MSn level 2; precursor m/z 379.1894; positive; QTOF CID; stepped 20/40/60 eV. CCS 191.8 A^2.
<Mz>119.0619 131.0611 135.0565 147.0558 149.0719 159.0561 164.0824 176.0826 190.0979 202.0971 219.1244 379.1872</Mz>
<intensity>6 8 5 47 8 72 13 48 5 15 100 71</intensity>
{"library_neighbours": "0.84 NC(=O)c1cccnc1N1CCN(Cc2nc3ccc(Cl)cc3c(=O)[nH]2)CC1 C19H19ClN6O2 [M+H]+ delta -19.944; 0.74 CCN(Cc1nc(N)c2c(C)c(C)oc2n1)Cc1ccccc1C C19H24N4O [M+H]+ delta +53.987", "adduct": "[M+H]+", "neutral_mass": "378.1804", "formula": "C20H22N6O2", "fragments": "176.0826 C9H10N3O+, 164.0824 C8H10N3O+, 159.0561 C9H7N2O+, 149.0719 C8H9N2O+, 147.0558 C8H7N2O+", "smiles": "Cn1c(CN2CCN(c3ncccc3C(N)=O)CC2)nc2ccccc2c1=O", "name": "2-{4-[(3-methyl-4-oxo-3,4-dihydroquinazolin-2-yl)methyl]piperazin-1-yl}pyridine-3-carboxamide"}
